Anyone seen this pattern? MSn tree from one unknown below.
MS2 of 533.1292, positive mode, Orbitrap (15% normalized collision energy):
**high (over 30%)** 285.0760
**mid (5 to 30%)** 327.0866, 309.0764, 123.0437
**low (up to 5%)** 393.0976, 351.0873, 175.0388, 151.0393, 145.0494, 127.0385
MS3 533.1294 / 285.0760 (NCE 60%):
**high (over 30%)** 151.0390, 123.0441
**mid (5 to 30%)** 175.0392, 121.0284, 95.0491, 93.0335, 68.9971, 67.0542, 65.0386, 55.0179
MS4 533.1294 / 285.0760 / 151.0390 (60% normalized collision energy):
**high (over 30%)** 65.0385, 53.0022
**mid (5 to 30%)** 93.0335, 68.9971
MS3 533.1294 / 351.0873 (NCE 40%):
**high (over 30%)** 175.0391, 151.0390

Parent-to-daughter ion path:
C25H25O13+, minus C9H12O8 gives C16H13O5+, minus C8H6O2 gives C8H7O3+
C25H25O13+, minus C5H10O7 gives C20H15O6+
{"adduct": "[M+H]+", "formula": "C25H24O13", "smiles": "O=C(O)CC(=O)OCC1OC(Oc2ccc3c(c2)OCC2c4cc5c(cc4OC32)OCO5)C(O)C(O)C1O", "name": "(-)-Maackiain-3-O-glucosyl-6''-O-malonate"}
